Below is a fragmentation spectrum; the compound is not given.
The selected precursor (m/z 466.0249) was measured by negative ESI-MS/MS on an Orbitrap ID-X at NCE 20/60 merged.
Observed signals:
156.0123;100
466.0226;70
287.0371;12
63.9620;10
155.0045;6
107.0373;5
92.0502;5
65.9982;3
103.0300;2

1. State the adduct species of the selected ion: [M-H]-
2. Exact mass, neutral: 467.0318
3. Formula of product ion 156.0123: C6H6NO2S-
4. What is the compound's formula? C20H13ClF3N3O3S
5. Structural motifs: aniline nitrogen; nitrile; sulfonamide; benzene ring; trifluoromethyl; aryl chloride
6. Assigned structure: N#Cc1cc(NS(=O)(=O)c2ccc(N)cc2)ccc1Oc1ccc(Cl)c(C(F)(F)F)c1
7. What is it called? Lp-PLA2-IN-3
